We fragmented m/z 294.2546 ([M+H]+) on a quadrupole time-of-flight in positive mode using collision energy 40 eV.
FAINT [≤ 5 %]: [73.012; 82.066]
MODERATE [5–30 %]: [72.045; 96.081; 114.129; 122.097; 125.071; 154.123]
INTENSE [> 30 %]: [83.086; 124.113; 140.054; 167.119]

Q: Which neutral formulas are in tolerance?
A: C14H32FN3O2 (-1.8 ppm), C17H31N3O (+2.1 ppm), C10H28FN9 (+7.3 ppm)
Q: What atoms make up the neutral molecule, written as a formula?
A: C17H31N3O
Q: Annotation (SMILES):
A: C=CCN1CCC(NC(=O)N(CC)C2CCCCC2)CC1
